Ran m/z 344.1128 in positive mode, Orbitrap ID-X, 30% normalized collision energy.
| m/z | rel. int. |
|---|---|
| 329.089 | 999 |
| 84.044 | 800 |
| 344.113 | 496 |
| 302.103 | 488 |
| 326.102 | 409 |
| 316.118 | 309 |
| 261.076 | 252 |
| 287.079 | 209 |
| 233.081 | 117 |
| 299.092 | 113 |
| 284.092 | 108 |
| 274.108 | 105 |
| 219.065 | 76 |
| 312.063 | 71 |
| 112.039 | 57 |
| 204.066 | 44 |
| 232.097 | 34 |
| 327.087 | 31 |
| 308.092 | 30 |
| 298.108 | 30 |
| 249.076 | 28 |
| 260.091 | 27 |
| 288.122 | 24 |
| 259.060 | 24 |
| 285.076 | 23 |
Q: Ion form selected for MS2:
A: [M+H]+
Q: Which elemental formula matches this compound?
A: C18H17NO6
Q: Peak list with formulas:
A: 329.089 C17H15NO6+; 326.102 C18H16NO5+; 316.118 C17H18NO5+; 302.103 C16H16NO5+; 287.079 C15H13NO5+; 261.076 C14H13O5+; 233.081 C13H13O4+; 84.044 C4H6NO+
Q: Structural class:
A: Benzene and substituted derivatives
Q: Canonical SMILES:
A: CC(=O)c1c(O)c(C)c(O)c2c1OC1=CC(=O)C(=C(C)N)C(=O)C12C
Q: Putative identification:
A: Usenamine A
Q: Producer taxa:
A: Dolichousnea longissima
